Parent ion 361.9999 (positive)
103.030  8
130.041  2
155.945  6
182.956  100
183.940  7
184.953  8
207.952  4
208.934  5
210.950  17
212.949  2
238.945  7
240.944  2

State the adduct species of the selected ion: [M+H]+. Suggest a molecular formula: C12H8BrN7O2. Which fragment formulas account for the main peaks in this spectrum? 210.950 C7H4BrN2O+, 182.956 C6H4BrN2+, 103.030 C6H3N2+. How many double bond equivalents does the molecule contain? 12. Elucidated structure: Cn1cc(-c2noc(-c3cc(Br)cc4[nH]c(=O)[nH]c34)n2)nn1. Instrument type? Bruker timsTOF Pro 2. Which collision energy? 60 eV. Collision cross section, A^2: 180.6.
